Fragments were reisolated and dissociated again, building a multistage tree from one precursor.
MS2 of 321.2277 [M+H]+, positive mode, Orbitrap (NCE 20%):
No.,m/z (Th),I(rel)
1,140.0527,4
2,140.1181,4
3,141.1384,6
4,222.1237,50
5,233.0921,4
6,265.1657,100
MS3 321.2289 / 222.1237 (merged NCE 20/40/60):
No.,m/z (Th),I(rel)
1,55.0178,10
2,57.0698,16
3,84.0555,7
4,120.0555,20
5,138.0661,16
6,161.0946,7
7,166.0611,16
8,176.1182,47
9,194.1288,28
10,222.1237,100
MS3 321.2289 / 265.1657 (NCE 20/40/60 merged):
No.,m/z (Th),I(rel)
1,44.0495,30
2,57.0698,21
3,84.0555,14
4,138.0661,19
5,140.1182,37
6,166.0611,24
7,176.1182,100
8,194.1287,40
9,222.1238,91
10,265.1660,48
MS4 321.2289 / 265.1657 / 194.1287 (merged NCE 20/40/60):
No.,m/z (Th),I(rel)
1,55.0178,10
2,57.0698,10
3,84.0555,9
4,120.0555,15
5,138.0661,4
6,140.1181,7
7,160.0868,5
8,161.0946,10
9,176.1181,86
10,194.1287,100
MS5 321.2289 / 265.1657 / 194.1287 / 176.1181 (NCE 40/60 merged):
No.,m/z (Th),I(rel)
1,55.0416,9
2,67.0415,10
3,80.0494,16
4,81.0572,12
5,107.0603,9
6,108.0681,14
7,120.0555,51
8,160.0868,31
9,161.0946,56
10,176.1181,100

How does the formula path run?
C17H29N4O2+, minus C6H13N gives C11H16N3O2+
C17H29N4O2+, minus C4H8 gives C13H21N4O2+, minus C3H5NO gives C10H16N3O+, minus H2O gives C10H14N3+
{"formula": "C17H28N4O2", "smiles": "CN1CC(C(=O)Nc2cc(C(C)(C)C)nn2C(C)(C)C)CC1=O"}
